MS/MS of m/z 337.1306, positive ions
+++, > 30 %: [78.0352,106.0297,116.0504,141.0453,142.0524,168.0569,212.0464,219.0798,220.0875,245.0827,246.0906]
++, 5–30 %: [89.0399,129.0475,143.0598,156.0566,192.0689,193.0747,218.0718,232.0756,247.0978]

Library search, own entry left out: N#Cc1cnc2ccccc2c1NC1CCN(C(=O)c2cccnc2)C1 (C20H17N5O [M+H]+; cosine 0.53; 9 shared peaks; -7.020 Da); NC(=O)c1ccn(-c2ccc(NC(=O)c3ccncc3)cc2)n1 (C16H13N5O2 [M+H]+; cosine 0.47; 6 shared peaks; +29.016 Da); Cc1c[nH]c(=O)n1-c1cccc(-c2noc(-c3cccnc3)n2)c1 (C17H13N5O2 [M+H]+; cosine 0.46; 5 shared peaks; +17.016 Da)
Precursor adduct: [M+H]+
Formulas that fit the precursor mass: C18H16N4O3 (+3.2 ppm), C14H21FO8 (+3.8 ppm), C13H17ClN8O (+5.8 ppm), C13H22F2N4S2 (-6.2 ppm); 65 CHNOPSFCl formulas within 10 ppm
Anyone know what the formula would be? C18H16N4O3
What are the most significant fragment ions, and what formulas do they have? 247.0978 C15H11N4+; 245.0827 C15H9N4+; 212.0464 C11H6N3O2+; 168.0569 C10H6N3+; 142.0524 C9H6N2+; 141.0453 C9H5N2+; 106.0297 C6H4NO+; 78.0352 C5H4N+
Proposed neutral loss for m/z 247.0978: C3H6O3
Structure, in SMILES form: CCOC(=O)c1ccn(-c2ccccc2NC(=O)c2ccncc2)n1
Instrument: Bruker timsTOF Pro 2
CE: 60 eV
Collision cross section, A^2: 181.3
